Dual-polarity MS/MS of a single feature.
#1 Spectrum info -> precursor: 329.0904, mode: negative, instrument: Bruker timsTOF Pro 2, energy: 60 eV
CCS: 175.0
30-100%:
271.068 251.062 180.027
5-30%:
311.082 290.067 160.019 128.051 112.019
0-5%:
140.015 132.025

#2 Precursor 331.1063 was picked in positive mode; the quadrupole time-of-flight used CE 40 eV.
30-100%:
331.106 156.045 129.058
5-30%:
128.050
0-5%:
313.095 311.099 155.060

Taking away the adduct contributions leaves 330.0977 from 329.0904 as [M-H]-; 330.0990 from 331.1063 as [M+H]+.
Q: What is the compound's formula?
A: C18H13F3N2O
Q: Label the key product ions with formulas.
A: from the [M-H]- precursor, 311.082 C18H10F3N2-; 271.068 C18H8FN2-; 180.027 C9H4F2NO-; 128.051 C9H6N-; 112.019 C8H2N-
Q: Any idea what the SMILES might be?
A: Cc1ccc(C(F)(F)F)cc1NC(=O)c1ccc2ncccc2c1
